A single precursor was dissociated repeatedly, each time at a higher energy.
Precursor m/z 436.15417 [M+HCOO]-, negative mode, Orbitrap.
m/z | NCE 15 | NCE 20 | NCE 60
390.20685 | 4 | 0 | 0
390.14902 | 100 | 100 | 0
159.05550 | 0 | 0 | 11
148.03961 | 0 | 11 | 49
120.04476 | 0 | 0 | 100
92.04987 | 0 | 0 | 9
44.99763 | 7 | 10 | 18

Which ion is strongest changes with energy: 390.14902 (C19H24N3O4S-) at the low end, 120.04476 (C7H6NO-) at the high end.
Q: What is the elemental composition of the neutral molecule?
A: C19H25N3O4S
Q: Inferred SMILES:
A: O=C(Cn1c(=O)oc2ccccc21)NCC1(N2CCOCC2)CCSCC1
